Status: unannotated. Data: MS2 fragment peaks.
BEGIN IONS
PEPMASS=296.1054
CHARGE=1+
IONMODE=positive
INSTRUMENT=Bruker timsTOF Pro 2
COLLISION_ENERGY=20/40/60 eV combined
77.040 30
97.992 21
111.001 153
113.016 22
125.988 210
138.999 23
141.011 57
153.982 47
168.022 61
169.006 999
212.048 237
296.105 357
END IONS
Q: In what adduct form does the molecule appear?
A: [M+H]+
Q: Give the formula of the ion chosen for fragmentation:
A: C15H19ClNO3+
Q: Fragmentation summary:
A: 212.048 C10H11ClNO2+, 169.006 C8H6ClO2+, 168.022 C8H7ClNO+, 153.982 C7H3ClO2+, 141.011 C7H6ClO+, 125.988 C6H3ClO+, 111.001 C6H4Cl+, 77.040 C6H5+
Q: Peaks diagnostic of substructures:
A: 77.040 = phenyl
Q: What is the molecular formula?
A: C15H18ClNO3
Q: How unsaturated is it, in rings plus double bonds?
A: 7
Q: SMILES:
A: COc1cc(Cl)ccc1C(=O)N1CCOCC1C1CC1
